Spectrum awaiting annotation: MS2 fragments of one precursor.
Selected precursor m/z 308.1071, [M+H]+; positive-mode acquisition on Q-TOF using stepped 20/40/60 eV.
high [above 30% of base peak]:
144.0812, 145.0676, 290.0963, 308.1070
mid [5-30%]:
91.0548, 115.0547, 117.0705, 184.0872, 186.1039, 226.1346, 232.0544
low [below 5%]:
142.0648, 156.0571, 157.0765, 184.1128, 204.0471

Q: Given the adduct [M+H]+, what is the neutral mass? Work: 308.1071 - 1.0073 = 307.0998 Da.
formula_candidates=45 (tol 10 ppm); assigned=C14H17N3O3S; error=+2.5 ppm; rdbe=8
Identify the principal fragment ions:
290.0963 C14H16N3O2S+, loss of water (H2O)
232.0544 C11H10N3OS+, loss of C3H8O2
186.1039 C11H12N3+, loss of C3H6O3S
184.0872 C11H10N3+, loss of C3H8O3S
156.0571 C9H6N3+, loss of C5H12O3S
117.0705 C9H9+, loss of C5H9N3O3S
115.0547 C9H7+, loss of C5H11N3O3S
91.0548 C7H7+, loss of C7H11N3O3S; benzyl/tropylium
So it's C(CCO)S(=O)(=O)c1nc(-c2ccc3c(c2)CCC3)n[nH]1, which fits C14H17N3O3S.
